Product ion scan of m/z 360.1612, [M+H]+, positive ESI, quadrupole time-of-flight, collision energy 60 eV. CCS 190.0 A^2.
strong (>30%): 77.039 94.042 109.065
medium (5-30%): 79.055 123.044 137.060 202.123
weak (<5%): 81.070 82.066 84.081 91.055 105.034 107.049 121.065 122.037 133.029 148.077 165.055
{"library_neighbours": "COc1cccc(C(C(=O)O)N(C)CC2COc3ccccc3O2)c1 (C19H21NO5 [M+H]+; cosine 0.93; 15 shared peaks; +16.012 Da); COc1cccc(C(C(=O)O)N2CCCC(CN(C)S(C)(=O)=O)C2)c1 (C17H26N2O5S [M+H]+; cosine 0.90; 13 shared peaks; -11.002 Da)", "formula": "C20H22FNO4", "fragments": "137.060 C8H9O2+; 123.044 C7H7O2+; 109.065 C7H9O+; 94.042 C6H6O+; 77.039 C6H5+", "diagnostic_ions": "91.055 = benzyl/tropylium; 84.081 = tetrahydropyridinium (piperidine type); 77.039 = phenyl", "rdbe": "10", "smiles": "COc1cccc(C(C(=O)O)N2CCC(Oc3cccc(F)c3)CC2)c1", "name": "2-[4-(3-fluorophenoxy)piperidin-1-yl]-2-(3-methoxyphenyl)acetic acid"}
